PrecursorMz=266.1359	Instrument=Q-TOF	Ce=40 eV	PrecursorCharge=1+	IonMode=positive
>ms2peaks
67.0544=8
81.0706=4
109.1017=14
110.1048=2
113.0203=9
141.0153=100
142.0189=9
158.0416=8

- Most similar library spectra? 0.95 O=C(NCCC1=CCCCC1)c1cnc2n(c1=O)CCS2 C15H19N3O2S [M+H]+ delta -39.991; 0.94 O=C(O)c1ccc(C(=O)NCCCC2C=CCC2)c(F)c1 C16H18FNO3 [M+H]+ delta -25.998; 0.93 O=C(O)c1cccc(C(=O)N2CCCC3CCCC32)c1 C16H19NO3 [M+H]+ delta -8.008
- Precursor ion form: [M+H-H2O]+
- what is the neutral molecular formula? C15H19F2NO2
- Fragment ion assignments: 141.0153 C7H3F2O+; 113.0203 C6H3F2+; 109.1017 C8H13+
- Write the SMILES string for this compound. CC1(CNC(=O)c2cccc(F)c2F)CCCCC1O
